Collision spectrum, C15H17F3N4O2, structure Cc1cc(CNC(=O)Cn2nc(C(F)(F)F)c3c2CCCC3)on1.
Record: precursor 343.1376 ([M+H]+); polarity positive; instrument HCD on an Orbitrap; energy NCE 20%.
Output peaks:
95.060 (3) 96.044 (6) 203.079 (6) 255.124 (3) 323.132 (100) 343.137 (6)
